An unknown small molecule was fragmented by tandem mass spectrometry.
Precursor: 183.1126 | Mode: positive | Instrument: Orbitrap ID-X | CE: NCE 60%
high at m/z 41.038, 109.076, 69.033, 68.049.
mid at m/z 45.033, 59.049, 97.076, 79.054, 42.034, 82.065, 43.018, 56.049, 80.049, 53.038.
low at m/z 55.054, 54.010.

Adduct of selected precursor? [M+H]+
Neutral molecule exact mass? 182.1055
The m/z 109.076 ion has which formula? C6H9N2+
MolecularFormula: C9H14N2O2
Key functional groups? carboxylic acid; pyrazole
Please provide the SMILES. O=C(O)C(C)Cn1nc(C)cc1C
